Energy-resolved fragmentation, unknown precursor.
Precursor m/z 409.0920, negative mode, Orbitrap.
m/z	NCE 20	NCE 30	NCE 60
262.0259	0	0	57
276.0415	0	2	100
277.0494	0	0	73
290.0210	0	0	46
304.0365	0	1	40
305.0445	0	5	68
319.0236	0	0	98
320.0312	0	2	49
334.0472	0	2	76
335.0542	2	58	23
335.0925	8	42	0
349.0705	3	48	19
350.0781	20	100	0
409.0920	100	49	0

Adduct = [M-H]-
Fragments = 350.0781 C20H14O6-; 349.0705 C20H13O6-; 335.0925 C20H15O5-; 335.0542 C19H11O6-; 334.0472 C19H10O6-
Formula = C22H18O8
Np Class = Shikimates and Phenylpropanoids / Lignans
Name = Dehydropodophyllotoxin
Smiles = COc1cc(-c2c3c(c(O)c4cc5c(cc24)OCO5)COC3=O)cc(OC)c1OC
